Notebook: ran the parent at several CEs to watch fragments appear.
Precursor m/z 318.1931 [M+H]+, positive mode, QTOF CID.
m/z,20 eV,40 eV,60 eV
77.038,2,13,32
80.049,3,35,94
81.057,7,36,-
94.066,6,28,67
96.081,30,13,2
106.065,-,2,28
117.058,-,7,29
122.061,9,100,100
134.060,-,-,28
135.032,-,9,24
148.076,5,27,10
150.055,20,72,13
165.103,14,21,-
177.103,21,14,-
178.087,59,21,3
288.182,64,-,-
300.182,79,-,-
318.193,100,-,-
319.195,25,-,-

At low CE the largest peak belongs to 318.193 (C16H24N5O2+); by high CE, 122.061 (C7H8NO+) is largest.
{"fragments": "300.182 C16H22N5O+, 288.182 C15H22N5O+, 178.087 C10H12NO2+, 177.103 C10H13N2O+, 165.103 C9H13N2O+, 150.055 C8H8NO2+, 148.076 C9H10NO+, 134.060 C8H8NO+", "formula": "C16H23N5O2", "smiles": "c1nc(OC)ccc1C1OCCC1NCc1cn(C(C)C)nn1"}
